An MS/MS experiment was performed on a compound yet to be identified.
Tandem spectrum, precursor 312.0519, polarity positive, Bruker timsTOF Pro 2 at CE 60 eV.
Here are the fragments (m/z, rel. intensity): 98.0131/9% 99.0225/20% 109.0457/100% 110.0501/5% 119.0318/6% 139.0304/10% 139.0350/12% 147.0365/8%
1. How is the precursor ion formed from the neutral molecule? [M+H]+
2. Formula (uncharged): C11H12F3NO4S
3. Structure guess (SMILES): CC(NS(=O)(=O)c1ccc(CC(F)(F)F)cc1)C(=O)O
4. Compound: (2S)-2-[4-(2,2,2-trifluoroethyl)benzenesulfonamido]propanoic acid
